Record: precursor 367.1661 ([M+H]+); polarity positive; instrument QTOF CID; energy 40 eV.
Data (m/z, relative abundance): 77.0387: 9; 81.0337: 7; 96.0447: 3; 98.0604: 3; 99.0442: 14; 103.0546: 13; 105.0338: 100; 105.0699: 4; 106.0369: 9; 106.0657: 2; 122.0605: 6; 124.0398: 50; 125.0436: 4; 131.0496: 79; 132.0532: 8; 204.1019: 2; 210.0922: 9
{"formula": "C21H22N2O4", "smiles": "O=C(CC(NC(=O)c1ccccc1)c1ccccc1)NCC1(C(=O)O)CC1"}
